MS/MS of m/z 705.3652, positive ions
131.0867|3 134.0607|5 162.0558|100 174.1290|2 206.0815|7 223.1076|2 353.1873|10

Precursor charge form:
[2M+H]+
MONOISOTOPIC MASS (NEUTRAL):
352.1787
Identify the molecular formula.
C21H24N2O3
Which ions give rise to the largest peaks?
353.1873 C21H25N2O3+; 206.0815 C11H12NO3+; 162.0558 C9H8NO2+
RDBE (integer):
11
Write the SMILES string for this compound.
CC(=O)Nc1cccc(C(=O)N2CCOC(CCc3ccccc3)C2)c1
Name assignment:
N-{3-[2-(2-phenylethyl)morpholine-4-carbonyl]phenyl}acetamide
Instrument:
Bruker timsTOF Pro 2
Energy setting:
60 eV
Collision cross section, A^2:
252.6
